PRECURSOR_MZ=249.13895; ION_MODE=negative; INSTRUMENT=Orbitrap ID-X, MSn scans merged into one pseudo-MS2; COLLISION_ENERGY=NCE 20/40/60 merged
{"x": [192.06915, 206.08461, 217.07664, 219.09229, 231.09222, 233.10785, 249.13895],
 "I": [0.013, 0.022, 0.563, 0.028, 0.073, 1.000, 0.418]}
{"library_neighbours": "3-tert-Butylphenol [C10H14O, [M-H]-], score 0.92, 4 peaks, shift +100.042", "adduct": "[M-H]-", "candidate_formulas": "C9H22N4O2S (-0.5 ppm), C7H16F2N8 (-1.5 ppm), C17H18N2 (-3.1 ppm)", "formula": "C17H18N2", "fragments": "233.10785 C16H13N2-", "class": "Phenylbenzimidazoles", "smiles": "CC(C)(C)c1ccc(-c2nc3ccccc3[nH]2)cc1"}
